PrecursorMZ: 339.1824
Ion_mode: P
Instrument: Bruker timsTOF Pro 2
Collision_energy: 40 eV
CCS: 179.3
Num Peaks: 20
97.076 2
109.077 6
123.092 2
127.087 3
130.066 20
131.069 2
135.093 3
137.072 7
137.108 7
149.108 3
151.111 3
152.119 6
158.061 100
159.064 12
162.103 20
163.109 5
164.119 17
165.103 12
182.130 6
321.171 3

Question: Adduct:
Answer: [M+H]+
Question: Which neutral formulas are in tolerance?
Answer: C13H28Cl2N6 (-0.4 ppm), C12H22N10S (+0.5 ppm), C19H22N4O2 (+2.5 ppm), C9H20F2N10O2 (+3.7 ppm), C11H27ClN8S (-4.9 ppm); 38 CHNOPSFCl formulas within 10 ppm
Question: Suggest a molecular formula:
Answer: C19H22N4O2
Question: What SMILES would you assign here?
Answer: CCn1ccnc1C1OCCC1NCc1cc2ccccc2nc1O
